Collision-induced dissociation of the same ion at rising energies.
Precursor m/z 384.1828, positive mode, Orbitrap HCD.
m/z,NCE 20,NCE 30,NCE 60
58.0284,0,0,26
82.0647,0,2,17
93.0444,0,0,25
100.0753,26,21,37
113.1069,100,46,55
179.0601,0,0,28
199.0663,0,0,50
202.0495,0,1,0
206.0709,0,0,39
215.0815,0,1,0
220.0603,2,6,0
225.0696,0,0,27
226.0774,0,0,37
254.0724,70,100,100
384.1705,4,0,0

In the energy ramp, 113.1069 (C6H13N2+) starts as the base peak and 254.0724 (C14H9FN3O+) ends as it.
Adduct	[M+H]+
Fragments	254.0724 C14H9FN3O+, 226.0774 C13H9FN3+, 206.0709 C13H8N3+, 113.1069 C6H13N2+, 100.0753 C5H10NO+, 93.0444 C5H5N2+, 82.0647 C5H8N+, 58.0284 C2H4NO+
Formula	C20H22FN5O2
Smiles	CNC(=O)CCCN(C)C(=O)c1cnn(-c2ccccc2F)c1-n1cccc1
